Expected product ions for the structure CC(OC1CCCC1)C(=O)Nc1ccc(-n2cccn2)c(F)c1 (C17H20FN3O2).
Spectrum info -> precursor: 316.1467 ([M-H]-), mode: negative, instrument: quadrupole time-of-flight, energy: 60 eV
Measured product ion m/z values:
230.0749|96;202.0426|81;182.0353|301 <C10H4N3O->;176.0633|995 <C9H7FN3->;175.0551|429;156.0573|71;155.0490|999;129.0443|156;128.0366|112;125.0535|127;83.0510|872 <C5H7O->;81.0346|589 <C5H5O->
